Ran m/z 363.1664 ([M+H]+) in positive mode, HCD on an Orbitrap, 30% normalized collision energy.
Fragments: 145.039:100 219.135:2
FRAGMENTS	145.039 C8H5N2O+
FORMULA	C18H18N8O
SMILES	Cn1ncc2c(N3CCN(C(=O)c4ccc5nc[nH]c5c4)CC3)ncnc21
